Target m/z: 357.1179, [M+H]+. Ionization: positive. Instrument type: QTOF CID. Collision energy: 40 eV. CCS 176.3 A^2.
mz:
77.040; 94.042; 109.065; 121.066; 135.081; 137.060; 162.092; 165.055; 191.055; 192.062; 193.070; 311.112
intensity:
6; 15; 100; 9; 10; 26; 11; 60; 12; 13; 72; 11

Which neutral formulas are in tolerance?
C15H15F3N4O3 (+2.8 ppm), C11H21ClF4N2O4 (-5.5 ppm), C13H23F2N2O3PS (-8.1 ppm), C20H15F3N2O (-8.5 ppm); 102 CHNOPSFCl formulas within 10 ppm
Formula:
C15H15F3N4O3
DBE:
9
Annotated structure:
COc1cccc(C(C(=O)O)N2CCn3c(nnc3C(F)(F)F)C2)c1
